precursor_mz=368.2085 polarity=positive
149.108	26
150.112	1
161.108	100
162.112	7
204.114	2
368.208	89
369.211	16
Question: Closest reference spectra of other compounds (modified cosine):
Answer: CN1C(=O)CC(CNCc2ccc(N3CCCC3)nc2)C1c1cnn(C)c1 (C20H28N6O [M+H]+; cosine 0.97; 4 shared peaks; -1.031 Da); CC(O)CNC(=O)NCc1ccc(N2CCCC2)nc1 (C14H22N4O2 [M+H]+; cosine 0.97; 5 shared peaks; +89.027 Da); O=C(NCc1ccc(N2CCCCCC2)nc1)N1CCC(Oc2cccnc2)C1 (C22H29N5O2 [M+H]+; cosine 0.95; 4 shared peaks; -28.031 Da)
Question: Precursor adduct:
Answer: [M+H]+
Question: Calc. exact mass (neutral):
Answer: 367.2008
Question: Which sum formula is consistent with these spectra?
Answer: C20H25N5O2
Question: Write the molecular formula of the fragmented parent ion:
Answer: C20H26N5O2+
Question: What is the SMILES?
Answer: O=C(NCc1ccc(N2CCCC2)nc1)N1CCC(Oc2cccnc2)C1
Question: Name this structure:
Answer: 3-(pyridin-3-yloxy)-N-{[6-(pyrrolidin-1-yl)pyridin-3-yl]methyl}pyrrolidine-1-carboxamide
Question: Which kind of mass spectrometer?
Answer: Bruker timsTOF Pro 2
Question: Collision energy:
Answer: 20 eV
Question: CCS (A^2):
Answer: 182.8
